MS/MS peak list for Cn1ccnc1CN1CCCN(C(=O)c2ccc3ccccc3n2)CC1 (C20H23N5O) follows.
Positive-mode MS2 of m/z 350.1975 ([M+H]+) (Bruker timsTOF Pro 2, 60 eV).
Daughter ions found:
#m/z (Th)|relative abundance
225.103|151
199.087|44
195.092|168
185.072|31
168.081|65
167.073|52
156.045|41
155.061|32
128.050|1000
112.100|36
95.061|446
84.082|26
CCS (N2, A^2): 181.0
